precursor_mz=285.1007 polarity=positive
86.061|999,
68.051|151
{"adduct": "[M+H]+", "formula": "C13H17ClN2O3", "fragments": "86.061 C4H8NO+; 68.051 C4H6N+", "smiles": "O=C(NCCOc1cccc(Cl)c1)C1CC(O)CN1", "instrument": "Bruker timsTOF Pro 2", "collision_energy": "40 eV", "ccs": "161.4"}
